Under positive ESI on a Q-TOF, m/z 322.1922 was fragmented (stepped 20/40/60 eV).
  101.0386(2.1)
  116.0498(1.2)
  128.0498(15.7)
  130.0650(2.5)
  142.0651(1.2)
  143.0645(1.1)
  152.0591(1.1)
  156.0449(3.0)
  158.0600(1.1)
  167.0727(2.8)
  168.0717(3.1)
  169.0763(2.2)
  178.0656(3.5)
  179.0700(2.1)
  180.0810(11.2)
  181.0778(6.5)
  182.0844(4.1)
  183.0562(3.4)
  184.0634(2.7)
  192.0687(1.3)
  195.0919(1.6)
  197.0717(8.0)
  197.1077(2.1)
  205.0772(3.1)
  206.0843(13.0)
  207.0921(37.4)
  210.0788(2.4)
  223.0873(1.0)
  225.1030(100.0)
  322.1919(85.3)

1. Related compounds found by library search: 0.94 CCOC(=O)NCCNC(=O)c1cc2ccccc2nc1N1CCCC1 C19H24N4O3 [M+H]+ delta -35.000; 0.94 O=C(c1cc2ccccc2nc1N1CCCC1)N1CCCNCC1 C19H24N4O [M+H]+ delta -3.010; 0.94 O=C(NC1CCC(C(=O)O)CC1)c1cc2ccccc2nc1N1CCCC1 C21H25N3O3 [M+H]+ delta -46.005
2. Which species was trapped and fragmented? [M+H]+
3. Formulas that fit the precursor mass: C20H23N3O (+2.5 ppm), C18H28NO2P (-2.6 ppm), C10H24FN9S (-3.2 ppm), C19H28ClNO (-3.2 ppm); 17 CHNOPSFCl formulas within 10 ppm
4. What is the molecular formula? C20H23N3O
5. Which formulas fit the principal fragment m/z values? 225.1030 C14H13N2O+, 207.0921 C14H11N2+, 206.0843 C14H10N2+, 197.0717 C12H9N2O+, 182.0844 C12H10N2+, 181.0778 C12H9N2+, 180.0810 C13H10N+, 128.0498 C9H6N+
6. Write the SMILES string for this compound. O=C(c1cc2ccccc2nc1N1CCCC1)N1CC2CCC1C2
7. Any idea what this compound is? 3-{2-azabicyclo[2.2.1]heptane-2-carbonyl}-2-(pyrrolidin-1-yl)quinoline
